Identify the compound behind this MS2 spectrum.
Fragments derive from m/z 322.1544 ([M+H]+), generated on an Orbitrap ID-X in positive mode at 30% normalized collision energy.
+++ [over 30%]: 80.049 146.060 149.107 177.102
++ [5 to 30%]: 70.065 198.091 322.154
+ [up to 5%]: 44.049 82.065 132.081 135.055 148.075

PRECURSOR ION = C19H20N3O2+
FRAGMENTS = 198.091 C13H12NO+; 177.102 C10H13N2O+; 149.107 C9H13N2+; 146.060 C9H8NO+; 80.049 C5H6N+
DIAGNOSTIC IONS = 70.065 = pyrrolinium (proline/pyrrolidine immonium)
FORMULA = C19H19N3O2
GROUPS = amide; benzene ring; pyridine; pyrrolidine
SMILES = O=C(Cn1cccc1)N1CCC(Oc2ccc3ccccc3n2)C1
